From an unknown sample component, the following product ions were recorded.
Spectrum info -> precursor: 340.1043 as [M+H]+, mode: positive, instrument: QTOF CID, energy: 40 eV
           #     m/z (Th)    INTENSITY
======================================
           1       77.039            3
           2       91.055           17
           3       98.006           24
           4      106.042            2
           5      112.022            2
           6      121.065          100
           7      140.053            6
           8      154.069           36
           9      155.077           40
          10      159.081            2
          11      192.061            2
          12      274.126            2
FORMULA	C16H21NO3S2
NAME	2-tert-butyl-4-{[(3-methoxyphenyl)methanesulfonyl]methyl}-1,3-thiazole
SMILES	COc1cccc(CS(=O)(=O)Cc2csc(C(C)(C)C)n2)c1
